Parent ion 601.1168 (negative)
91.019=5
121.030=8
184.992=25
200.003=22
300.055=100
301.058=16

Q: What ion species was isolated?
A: [2M-H]-
Q: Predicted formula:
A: C12H15NO6S
Q: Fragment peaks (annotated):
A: 300.055 C12H14NO6S-; 200.003 C7H6NO4S-; 184.992 C7H5O4S-; 121.030 C7H5O2-; 91.019 C6H3O-
Q: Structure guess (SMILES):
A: CC(C)C(NS(=O)(=O)c1cccc2c1OCO2)C(=O)O
Q: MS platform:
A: Bruker timsTOF Pro 2
Q: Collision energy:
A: 20/40/60 eV combined
Q: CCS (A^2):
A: 221.0
